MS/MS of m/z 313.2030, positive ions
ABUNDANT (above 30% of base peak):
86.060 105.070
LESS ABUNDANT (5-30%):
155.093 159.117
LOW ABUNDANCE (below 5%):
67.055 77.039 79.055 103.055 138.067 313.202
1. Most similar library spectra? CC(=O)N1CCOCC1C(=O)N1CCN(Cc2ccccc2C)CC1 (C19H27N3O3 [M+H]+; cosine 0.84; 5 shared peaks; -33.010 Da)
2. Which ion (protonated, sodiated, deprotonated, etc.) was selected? [M+H]+
3. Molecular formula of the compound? C18H24N4O
4. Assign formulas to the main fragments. 159.117 C12H15+, 105.070 C8H9+, 86.060 C4H8NO+
5. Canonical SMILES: Cc1cccc(C2(NC(=O)CCCn3cncn3)CCCC2)c1
6. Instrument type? Bruker timsTOF Pro 2
7. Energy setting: stepped 20/40/60 eV
8. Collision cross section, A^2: 170.3
